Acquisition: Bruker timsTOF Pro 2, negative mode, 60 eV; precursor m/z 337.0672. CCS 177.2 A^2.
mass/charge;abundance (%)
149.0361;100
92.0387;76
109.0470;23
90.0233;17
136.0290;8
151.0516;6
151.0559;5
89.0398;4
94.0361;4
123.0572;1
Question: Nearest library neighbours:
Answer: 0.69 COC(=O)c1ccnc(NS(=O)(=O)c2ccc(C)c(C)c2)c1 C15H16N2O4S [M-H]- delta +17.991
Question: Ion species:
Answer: [M-H]-
Question: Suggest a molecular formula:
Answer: C15H15FN2O4S
Question: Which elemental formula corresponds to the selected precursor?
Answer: C15H14FN2O4S-
Question: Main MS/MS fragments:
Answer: 151.0516 C7H7N2O2-; 149.0361 C7H5N2O2-; 109.0470 C7H6F-; 89.0398 C7H5-
Question: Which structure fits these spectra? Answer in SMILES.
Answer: O(C)C(=O)c1ccnc(NS(=O)(=O)Cc2ccc(C)c(F)c2)c1
